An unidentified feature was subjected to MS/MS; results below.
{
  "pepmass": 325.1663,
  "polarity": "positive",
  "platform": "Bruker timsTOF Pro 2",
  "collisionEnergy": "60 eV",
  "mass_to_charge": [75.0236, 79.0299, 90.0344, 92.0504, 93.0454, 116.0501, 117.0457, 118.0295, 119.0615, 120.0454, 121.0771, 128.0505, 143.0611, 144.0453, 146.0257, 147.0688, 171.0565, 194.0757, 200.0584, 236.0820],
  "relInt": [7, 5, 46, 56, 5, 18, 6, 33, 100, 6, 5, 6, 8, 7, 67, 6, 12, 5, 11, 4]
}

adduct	[M+H]+
formula	C18H20N4O2
name	2-cyclopropyl-N-{3-[ethyl(methyl)carbamoyl]phenyl}pyrimidine-4-carboxamide
smiles	CCN(C)C(=O)c1cccc(NC(=O)c2ccnc(C3CC3)n2)c1
